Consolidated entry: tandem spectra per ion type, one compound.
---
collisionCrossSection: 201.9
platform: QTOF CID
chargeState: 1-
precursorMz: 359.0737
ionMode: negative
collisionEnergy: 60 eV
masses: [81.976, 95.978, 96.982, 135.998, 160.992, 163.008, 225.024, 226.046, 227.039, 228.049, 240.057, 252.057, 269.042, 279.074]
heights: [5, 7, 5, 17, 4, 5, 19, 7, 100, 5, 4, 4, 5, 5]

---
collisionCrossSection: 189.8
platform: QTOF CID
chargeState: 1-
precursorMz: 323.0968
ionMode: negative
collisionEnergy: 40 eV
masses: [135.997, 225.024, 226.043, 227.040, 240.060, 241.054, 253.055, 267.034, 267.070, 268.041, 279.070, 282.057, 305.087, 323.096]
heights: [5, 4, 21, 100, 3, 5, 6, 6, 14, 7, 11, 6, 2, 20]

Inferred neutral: 324.1043 from 359.0737 as [M+Cl]-; 324.1041 from 323.0968 as [M-H]-
FORMULA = C17H16N4OS
FRAGMENTS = from the [M-H]- precursor, 279.070 C15H11N4S-; 268.041 C13H8N4OS-; 267.070 C14H11N4S-; 227.040 C11H7N4S-; 226.043 C12H8N3S-
SMILES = c1ccc(-c2nsc3c(NC4CC5CCC4O5)ncnc23)cc1
